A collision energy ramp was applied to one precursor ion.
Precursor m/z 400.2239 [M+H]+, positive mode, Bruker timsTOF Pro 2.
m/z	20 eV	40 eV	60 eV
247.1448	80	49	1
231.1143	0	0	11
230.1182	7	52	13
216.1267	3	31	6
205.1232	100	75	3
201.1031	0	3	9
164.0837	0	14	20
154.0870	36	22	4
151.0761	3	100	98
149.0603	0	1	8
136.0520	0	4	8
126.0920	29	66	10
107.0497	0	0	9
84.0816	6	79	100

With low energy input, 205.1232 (C13H17O2+) is the prominent product ion; with high energy input, 84.0816 (C5H10N+) is.
Identify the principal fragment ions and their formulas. 247.1448 C14H19N2O2+, 231.1143 C13H15N2O2+, 216.1267 C13H16N2O+, 205.1232 C13H17O2+, 164.0837 C8H10N3O+, 151.0761 C9H11O2+, 126.0920 C7H12NO+, 84.0816 C5H10N+. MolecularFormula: C22H29N3O4. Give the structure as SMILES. COc1ccc(C2(c3noc(C4CCCCN4C(C)=O)n3)CCCC2)cc1OC. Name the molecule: 1-(2-{3-[1-(3,4-dimethoxyphenyl)cyclopentyl]-1,2,4-oxadiazol-5-yl}piperidin-1-yl)ethan-1-one.
